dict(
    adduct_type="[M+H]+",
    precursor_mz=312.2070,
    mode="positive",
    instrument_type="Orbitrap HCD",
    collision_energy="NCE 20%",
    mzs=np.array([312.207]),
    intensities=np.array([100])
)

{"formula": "C19H25N3O"}
